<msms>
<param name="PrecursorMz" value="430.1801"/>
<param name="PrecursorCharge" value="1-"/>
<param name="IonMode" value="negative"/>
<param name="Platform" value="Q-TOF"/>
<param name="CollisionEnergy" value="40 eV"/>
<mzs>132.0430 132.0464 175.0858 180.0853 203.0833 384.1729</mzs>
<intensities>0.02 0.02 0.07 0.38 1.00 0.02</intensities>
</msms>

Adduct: [M+HCOO]-
Formula: C21H27N3O2S
Smiles: CCNC(=O)c1cccc(CNC(=O)c2ccc(CN3CCCCC3)s2)c1
